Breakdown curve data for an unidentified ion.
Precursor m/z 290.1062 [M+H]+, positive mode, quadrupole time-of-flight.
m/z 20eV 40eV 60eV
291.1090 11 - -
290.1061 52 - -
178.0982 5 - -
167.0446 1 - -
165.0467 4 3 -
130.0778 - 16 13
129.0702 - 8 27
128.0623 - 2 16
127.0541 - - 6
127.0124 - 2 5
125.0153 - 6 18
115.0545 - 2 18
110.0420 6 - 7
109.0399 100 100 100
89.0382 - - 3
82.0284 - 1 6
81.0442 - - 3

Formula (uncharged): C15H16ClN3O
Which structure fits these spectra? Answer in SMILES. c1(Cl)ccc(C2CCCN2C(=O)c2cnn(C)c2)cc1
